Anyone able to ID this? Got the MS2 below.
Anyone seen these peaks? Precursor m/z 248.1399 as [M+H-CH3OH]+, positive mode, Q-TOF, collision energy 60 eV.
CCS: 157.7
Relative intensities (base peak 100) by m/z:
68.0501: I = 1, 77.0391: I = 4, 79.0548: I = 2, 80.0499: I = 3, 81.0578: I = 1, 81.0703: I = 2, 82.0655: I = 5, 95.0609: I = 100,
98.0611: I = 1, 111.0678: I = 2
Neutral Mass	279.1583
Precursor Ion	C13H18N3O2+
Fragments	95.0609 C5H7N2+, 82.0655 C5H8N+, 77.0391 C6H5+
Formula	C14H21N3O3
Rdbe	6
Groups	amide; methoxy; pyrazole
Name	N-(2-cyclopropyloxolan-3-yl)-2-methoxy-2-(1-methyl-1H-pyrazol-4-yl)acetamide
Smiles	COC(C(=O)NC1CCOC1C1CC1)c1cnn(C)c1
